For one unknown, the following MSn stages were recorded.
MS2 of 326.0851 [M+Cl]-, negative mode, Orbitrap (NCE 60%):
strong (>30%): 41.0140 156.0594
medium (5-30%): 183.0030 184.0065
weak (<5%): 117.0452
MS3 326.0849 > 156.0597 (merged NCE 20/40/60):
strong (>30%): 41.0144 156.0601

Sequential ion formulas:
C13H17ClN5OS- -(C7H7ClN2O)-> C6H10N3S-
formula: C13H17N5OS
smiles: c1ncccc1CNC(=O)Nc1nc(C(C)(C)C)ns1
name: 3-(3-tert-butyl-1,2,4-thiadiazol-5-yl)-1-[(pyridin-3-yl)methyl]urea
